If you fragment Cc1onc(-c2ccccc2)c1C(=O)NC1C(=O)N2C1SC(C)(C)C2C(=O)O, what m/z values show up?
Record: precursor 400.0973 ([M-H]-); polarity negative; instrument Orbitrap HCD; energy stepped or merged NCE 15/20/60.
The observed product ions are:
FAINT at m/z 71.9908 [C2H2NS-], 74.9904, 82.0293 [C4H4NO-], 83.0133 [C4H3O2-], 225.0661 [C13H9N2O2-].
MODERATE at m/z 41.9981 [CNO-], 356.1066 [C18H18N3O3S-].
INTENSE at m/z 259.0537 [C13H11N2O2S-].
